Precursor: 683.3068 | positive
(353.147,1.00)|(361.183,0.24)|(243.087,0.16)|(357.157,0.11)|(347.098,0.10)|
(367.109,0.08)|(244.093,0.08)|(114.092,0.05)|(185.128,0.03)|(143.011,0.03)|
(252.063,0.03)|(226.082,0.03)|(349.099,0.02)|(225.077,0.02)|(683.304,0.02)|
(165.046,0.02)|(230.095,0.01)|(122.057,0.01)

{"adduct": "[2M+Na]+", "formula": "C18H22N2O4", "fragments": "353.147 C18H22N2NaO4+; 114.092 C6H12NO+", "groups": "amide; alcohol; benzene ring; pyrrolidine", "smiles": "Cc1noc(C)c1COc1ccccc1C(=O)N1CCC(C)(O)C1", "name": "1-{2-[(3,5-dimethyl-1,2-oxazol-4-yl)methoxy]benzoyl}-3-methylpyrrolidin-3-ol", "instrument": "Bruker timsTOF Pro 2", "collision_energy": "20/40/60 eV combined", "ccs": "252.0"}
